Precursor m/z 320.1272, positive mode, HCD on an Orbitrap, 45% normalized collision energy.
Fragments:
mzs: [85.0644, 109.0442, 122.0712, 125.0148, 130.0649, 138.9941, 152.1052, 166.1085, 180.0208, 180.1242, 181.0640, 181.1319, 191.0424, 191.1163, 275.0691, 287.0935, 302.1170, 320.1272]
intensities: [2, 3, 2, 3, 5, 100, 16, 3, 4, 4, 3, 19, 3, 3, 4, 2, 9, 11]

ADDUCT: [M+H]+
NEUTRAL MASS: 319.1200
PRECURSOR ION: C15H19ClN5O+
FRAGMENTS: 302.1170 C15H17ClN5+; 275.0691 C13H12ClN4O+; 191.1163 C9H13N5+; 181.1319 C8H15N5+; 180.1242 C8H14N5+; 152.1052 C7H12N4+; 138.9941 C7H4ClO+; 125.0148 C7H6Cl+
NEUTRAL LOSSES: H2O (water) to 302.1170, C2H7N (dimethylamine or ethylamine) to 275.0691
DIAGNOSTIC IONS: 125.0148 = chlorobenzyl
FORMULA: C15H18ClN5O
RDBE: 9
GROUPS: amide, aniline nitrogen, benzene ring, pyrimidine, aryl chloride
SMILES: CN(C)c1ncc(NC(=O)c2ccccc2Cl)c(N(C)C)n1
